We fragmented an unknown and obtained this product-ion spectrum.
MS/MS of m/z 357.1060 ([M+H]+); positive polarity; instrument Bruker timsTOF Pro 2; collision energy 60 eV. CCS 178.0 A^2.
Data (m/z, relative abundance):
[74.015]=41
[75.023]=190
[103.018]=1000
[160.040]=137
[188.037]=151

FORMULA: C16H15F3N2O4
SMILES: C1(C)OCCN(C(=O)c2ccc3c(c2)C(=O)N(C)C3=O)C1C(F)(F)F
